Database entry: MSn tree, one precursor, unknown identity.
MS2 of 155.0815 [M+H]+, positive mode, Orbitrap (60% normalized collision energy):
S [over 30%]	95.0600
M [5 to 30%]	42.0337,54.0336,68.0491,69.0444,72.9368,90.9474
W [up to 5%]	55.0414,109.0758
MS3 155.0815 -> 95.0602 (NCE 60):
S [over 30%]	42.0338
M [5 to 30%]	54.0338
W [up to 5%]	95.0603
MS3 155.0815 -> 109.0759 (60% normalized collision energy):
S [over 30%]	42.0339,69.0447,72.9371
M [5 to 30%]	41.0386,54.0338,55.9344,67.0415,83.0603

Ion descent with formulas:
C7H11N2O2+ -(C2H4O2)-> C5H7N2+
C7H11N2O2+ -(CH2O2)-> C6H9N2+
formula: C7H10N2O2
smiles: Cn1cc(CCC(=O)O)cn1
